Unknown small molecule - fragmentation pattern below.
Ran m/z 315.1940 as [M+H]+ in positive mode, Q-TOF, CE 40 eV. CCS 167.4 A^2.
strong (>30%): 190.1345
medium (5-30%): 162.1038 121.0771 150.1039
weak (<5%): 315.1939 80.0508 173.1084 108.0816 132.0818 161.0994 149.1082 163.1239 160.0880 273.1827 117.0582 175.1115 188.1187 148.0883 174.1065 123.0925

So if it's [M+H]+, the molecule itself is 315.1940 - 1.0073 = 314.1867 Da.
Within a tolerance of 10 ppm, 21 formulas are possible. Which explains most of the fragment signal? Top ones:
C13H23FN6O2 +0.2 ppm, 93%
C16H22N6O +3.9 ppm, 98%
C13H26N6OS -6.9 ppm, 95%
In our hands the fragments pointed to C16H22N6O: +3.9 ppm, RDBE 9.
Fragment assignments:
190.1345 C11H16N3+, loss of C5H7N3O
173.1084 C11H13N2+, loss of C5H10N4O
162.1038 C9H12N3+, loss of C7H11N3O
150.1039 C8H12N3+, loss of C8H11N3O
121.0771 C7H9N2+, loss of C9H14N4O
All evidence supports C16H22N6O with the connectivity CC(=O)Nc1ccn(C2CCN(c3nc(C)nc(C)c3C)C2)n1.
